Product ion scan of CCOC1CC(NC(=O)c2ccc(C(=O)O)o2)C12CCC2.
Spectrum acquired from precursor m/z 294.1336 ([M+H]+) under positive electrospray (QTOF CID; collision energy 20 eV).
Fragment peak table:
77.039 15
81.070 2
83.086 23
85.065 2
91.055 30
93.071 100
95.086 6
111.081 30
139.004 14
139.113 13
156.030 18
230.081 2
248.093 8
294.134 25
